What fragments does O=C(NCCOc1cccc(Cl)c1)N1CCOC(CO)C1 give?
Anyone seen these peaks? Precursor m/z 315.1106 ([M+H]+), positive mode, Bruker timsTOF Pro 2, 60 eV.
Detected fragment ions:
**Intermediate [5 to 30%]** 118.086 [C5H12NO2+], 82.028 [C4H4NO+], 110.999 [C6H4Cl+], 75.023 [C6H3+]
**Dominant [over 30%]** 100.076 [C5H10NO+], 82.066 [C5H8N+], 91.056 [C7H7+], 70.029 [C3H4NO+], 88.039 [C3H6NO2+], 74.060 [C3H8NO+], 74.015 [C6H2+]
CCS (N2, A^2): 172.0
